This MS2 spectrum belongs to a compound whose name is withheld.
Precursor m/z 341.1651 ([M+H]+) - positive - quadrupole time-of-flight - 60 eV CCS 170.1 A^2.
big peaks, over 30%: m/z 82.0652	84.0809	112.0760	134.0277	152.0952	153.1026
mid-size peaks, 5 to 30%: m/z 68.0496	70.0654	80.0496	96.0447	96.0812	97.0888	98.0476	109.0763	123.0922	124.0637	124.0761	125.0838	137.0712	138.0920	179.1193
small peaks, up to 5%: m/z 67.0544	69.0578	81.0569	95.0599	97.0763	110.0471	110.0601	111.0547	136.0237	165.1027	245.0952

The [M+H]+ assignment implies a neutral mass of 341.1651 - 1.0073 = 340.1578 Da.
46 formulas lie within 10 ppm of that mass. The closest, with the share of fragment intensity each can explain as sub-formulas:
C10H19F3N8O2 -1.4 ppm, 99%
C13H18F2N8O +1.9 ppm, 99%
C20H21FN2O2 -2.6 ppm, 99%
C15H24N4O3S +2.7 ppm, 99%
C17H22F2N2O3 -6.0 ppm, 99%
Candidates C15H24N4O3S and C10H19F3N8O2 explain the spectrum equally; C15H24N4O3S is correct (+2.7 ppm, RDBE 6).
Fragment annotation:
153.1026 C8H13N2O+, loss of C7H12N2O2S
152.0952 C8H12N2O+, loss of C7H13N2O2S
134.0277 C4H8NO2S+, loss of C11H17N3O
112.0760 C6H10NO+, loss of C9H15N3O2S
84.0809 C5H10N+, loss of C10H15N3O3S
Explained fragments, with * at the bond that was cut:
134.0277 *CN1CCCS1(=O)=O
84.0809 *CC1CCCN1*
Solution: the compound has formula C15H24N4O3S and SMILES Cc1cc(C)n(CC2CCCN2C(=O)CN2CCCS2(=O)=O)n1.
